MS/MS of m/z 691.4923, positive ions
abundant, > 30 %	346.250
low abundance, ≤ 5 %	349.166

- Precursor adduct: [2M+H]+
- Molecular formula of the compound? C20H31N3O2
- Rings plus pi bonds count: 7
- MS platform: Bruker timsTOF Pro 2
- Which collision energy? 40 eV
- CCS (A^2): 265.9
